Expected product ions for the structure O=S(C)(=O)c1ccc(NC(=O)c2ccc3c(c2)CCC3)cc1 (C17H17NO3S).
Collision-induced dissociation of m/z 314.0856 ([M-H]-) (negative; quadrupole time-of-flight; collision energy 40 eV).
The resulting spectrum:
S, 30-100%:
235.1003
M, 5-30%:
234.0922; 314.0861
W, 0-5%:
118.0299; 251.0953
